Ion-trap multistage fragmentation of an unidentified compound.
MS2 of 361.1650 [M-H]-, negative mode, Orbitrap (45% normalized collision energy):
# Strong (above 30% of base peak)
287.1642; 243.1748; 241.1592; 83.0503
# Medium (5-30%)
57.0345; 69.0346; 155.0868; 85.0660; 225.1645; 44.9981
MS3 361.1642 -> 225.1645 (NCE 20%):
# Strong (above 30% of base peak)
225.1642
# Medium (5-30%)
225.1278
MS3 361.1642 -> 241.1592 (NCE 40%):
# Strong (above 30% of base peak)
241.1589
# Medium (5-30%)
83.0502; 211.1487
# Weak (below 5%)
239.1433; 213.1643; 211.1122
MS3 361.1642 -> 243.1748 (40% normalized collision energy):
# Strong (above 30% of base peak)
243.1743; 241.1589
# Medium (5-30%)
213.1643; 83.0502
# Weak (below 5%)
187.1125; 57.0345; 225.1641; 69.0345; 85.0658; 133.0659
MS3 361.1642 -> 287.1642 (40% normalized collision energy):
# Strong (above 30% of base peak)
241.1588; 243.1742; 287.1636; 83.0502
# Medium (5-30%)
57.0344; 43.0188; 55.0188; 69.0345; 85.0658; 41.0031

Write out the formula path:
C20H25O6- -(C3H4O6)-> C17H21-
C20H25O6- -(C3H4O5)-> C17H21O-
C20H25O6- -(C3H2O5)-> C17H23O-
C20H25O6- -(C2H2O3)-> C18H23O3-
Formula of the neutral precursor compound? C20H26O6. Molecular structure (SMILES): CC1CCC23COC(=O)C2=CC(O)CC3C1(C)CCC1=CC(=O)OC1O.
